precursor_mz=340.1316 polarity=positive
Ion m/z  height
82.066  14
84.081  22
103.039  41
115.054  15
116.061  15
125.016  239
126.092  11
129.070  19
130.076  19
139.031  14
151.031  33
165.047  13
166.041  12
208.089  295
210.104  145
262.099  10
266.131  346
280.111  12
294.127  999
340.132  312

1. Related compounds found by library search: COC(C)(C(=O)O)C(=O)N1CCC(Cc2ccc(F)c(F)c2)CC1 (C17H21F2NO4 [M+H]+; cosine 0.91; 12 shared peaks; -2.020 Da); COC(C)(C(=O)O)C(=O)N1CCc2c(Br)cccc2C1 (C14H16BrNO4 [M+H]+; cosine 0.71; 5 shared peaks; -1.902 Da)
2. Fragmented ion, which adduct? [M+H]+
3. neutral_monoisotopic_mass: 339.1237
4. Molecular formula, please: C17H22ClNO4
5. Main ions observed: 294.127 C16H21ClNO2+, 266.131 C15H21ClNO+, 210.104 C12H17ClN+, 208.089 C12H15ClN+, 151.031 C9H8Cl+, 125.016 C7H6Cl+, 103.039 C4H7O3+
6. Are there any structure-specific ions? 125.016 = chlorobenzyl, 84.081 = tetrahydropyridinium (piperidine type)
7. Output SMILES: COC(C)(C(=O)O)C(=O)N1CCC(Cc2ccccc2Cl)CC1
8. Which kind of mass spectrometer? Bruker timsTOF Pro 2
9. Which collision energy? 20/40/60 eV combined
10. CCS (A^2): 180.1
